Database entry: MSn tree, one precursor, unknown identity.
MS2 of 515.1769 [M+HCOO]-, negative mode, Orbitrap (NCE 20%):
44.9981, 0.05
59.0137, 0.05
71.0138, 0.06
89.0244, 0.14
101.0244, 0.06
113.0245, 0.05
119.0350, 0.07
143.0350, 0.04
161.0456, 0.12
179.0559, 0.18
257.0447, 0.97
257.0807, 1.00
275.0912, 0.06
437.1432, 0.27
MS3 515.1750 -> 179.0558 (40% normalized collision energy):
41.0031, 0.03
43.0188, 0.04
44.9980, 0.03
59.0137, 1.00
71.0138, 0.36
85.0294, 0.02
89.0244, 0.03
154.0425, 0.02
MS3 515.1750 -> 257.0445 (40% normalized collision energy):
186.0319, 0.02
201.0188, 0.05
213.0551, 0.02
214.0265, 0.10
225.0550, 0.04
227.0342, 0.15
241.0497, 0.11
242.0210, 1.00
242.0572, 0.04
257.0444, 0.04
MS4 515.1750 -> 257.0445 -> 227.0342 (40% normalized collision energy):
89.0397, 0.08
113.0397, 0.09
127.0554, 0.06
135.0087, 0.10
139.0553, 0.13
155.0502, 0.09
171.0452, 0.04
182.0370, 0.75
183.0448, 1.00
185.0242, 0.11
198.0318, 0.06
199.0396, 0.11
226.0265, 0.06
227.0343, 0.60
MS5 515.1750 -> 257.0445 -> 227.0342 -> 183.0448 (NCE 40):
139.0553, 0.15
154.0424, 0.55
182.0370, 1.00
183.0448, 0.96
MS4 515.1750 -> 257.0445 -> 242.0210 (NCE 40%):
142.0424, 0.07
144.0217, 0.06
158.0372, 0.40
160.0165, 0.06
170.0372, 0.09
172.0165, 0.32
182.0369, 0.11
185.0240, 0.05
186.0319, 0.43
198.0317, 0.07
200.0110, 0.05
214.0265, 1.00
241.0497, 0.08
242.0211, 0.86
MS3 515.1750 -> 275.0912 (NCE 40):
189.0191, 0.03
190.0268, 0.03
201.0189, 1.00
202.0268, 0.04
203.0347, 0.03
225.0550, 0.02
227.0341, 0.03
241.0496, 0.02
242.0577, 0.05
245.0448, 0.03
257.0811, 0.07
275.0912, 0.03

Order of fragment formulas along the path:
C23H31O13- -(C17H20O7)-> C6H11O6-
C23H31O13- -(C8H16O8)-> C15H15O5-
Suggest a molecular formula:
C22H30O11
Predicted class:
Fatty Acyls / Fatty acyl glycosides
What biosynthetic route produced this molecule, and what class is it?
Shikimates and Phenylpropanoids; Coumarins; Simple coumarins
Propose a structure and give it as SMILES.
COc1cc2oc(=O)ccc2c(OC)c1CC(O)C(C)(C)OC1OC(CO)C(O)C(O)C1O
